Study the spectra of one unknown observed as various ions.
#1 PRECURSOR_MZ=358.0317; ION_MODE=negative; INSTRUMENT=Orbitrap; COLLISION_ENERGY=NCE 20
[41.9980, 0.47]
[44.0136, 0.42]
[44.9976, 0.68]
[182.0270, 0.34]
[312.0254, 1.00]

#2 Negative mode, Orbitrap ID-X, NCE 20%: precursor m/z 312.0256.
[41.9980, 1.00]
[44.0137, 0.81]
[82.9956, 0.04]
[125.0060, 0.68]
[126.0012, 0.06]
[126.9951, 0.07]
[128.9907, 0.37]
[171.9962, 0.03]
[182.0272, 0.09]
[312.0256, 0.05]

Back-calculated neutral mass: 313.0335 from 358.0317 as [M+HCOO]-, 313.0329 from 312.0256 as [M-H]-.
Q: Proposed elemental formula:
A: C14H13ClFNO2S
Q: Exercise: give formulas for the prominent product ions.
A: from the [M-H]- precursor, 182.0272 C8H8NO2S-, 128.9907 C6H3ClF-, 125.0060 C6H5OS-, 44.0137 CH2NO-, 41.9980 CNO-
Q: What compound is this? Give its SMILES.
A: O=C(NCCC(O)c1cccs1)c1c(F)cccc1Cl
